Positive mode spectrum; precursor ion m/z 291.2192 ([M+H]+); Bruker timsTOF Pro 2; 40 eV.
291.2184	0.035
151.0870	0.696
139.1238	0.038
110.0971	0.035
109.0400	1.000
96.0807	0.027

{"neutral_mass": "290.2107", "formula": "C16H26N4O", "smiles": "Cc1cc(C(=O)N2CCCC3CN(C)CC32)nn1C(C)C", "name": "3-[(4aS,7aS)-6-methyl-octahydro-1H-pyrrolo[3,4-b]pyridine-1-carbonyl]-5-methyl-1-(propan-2-yl)-1H-pyrazole"}
